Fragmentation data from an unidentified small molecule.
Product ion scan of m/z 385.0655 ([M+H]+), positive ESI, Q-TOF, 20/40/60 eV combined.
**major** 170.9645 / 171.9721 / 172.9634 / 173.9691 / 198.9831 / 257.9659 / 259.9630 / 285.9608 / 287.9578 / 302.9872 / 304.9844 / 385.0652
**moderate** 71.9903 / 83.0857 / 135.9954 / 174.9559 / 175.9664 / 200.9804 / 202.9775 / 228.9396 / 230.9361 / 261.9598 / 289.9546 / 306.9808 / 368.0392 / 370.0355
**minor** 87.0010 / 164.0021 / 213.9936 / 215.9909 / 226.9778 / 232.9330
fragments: 368.0392 C16H16Cl2N3OS+, 302.9872 C10H9Cl2N4OS+, 285.9608 C10H6Cl2N3OS+, 257.9659 C9H6Cl2N3S+, 228.9396 C8H3Cl2N2S+, 213.9936 C8H6Cl2N3+, 83.0857 C6H11+, 71.9903 C2H2NS+
formula: C16H18Cl2N4OS
smiles: NC(=O)CSc1nnc(-c2ccc(Cl)cc2Cl)n1C1CCCCC1
